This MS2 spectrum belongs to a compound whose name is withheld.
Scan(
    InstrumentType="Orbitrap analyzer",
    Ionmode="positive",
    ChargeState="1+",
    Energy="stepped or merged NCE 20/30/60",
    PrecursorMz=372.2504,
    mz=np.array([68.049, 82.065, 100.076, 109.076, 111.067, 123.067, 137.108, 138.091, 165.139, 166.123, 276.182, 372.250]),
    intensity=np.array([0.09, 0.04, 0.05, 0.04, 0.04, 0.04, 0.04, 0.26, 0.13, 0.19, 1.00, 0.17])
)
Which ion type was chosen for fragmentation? [M+H]+
Candidate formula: C19H29N7O
Annotated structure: n1c(C)cc(C)n1Cc1nnc(N2CCC(N3CCCCC3=O)CC2)n1C
